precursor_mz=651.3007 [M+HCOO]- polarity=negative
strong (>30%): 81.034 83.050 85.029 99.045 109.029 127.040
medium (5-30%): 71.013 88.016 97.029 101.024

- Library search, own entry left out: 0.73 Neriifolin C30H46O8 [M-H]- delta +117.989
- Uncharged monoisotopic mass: 606.3040
- What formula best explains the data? C32H46O11
- Which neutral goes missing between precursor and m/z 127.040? C27H40O10
- What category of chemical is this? Lipids and lipid-like molecules > Steroids and steroid derivatives > Steroidal glycosides
- Functional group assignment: ester; lactone; alcohol; methoxy; steroid-type tetracycle
- Putative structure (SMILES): COC1C(O)C(C)OC(OC2C=C3C(OC(C)=O)CC4(O)C(CCC5(C)C(C6=CC(=O)OC6)CCC54O)C3(C)CC2)C1O
- Instrument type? Orbitrap ID-X
- Which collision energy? NCE 60
